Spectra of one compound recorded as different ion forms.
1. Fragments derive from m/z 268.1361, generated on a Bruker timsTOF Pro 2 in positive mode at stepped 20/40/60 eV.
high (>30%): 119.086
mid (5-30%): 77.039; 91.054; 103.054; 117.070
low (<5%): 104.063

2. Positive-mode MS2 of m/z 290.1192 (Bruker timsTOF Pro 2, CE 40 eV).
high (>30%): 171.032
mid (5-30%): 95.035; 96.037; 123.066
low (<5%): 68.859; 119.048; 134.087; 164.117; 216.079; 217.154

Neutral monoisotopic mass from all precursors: 267.1288 from 268.1361 as [M+H]+, 267.1300 from 290.1192 as [M+Na]+.
Q: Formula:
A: C14H21NO2S
Q: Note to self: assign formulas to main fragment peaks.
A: from the [M+Na]+ precursor, 171.032 C5H10NNaO2S+, 123.066 C5H10NNaO+, 95.035 C3H6NNaO+
Q: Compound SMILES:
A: c1c(C)ccc(C)c1CS(=O)CC(=O)NCCC
Q: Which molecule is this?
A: 2-[(2,5-dimethylphenyl)methanesulfinyl]-N-propylacetamide
